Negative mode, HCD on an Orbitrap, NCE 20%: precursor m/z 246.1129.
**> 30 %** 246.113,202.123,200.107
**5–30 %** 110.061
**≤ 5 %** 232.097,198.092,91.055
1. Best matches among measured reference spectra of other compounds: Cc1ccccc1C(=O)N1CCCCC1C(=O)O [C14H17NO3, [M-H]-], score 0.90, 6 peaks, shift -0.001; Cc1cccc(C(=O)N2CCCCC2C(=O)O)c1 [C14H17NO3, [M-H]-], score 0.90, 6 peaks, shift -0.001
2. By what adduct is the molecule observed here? [M-H]-
3. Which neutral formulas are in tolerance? C9H18ClN5O (+0.8 ppm), C9H17F4NO2 (+2.6 ppm), C14H17NO3 (-2.7 ppm); 6 CHNOPSFCl formulas within 5 ppm
4. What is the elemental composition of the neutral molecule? C14H17NO3
5. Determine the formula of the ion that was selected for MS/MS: C14H16NO3-
6. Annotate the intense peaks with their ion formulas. 232.097 C13H14NO3-, 202.123 C13H16NO-, 200.107 C13H14NO-, 198.092 C13H12NO-, 110.061 C6H8NO-, 91.055 C7H7-
7. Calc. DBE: 7
8. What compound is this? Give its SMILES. Cc1ccc(C(=O)N2CCCCC2C(=O)O)cc1
9. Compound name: 1-(4-METHYLBENZOYL)PIPERIDINE-2-CARBOXYLIC ACID
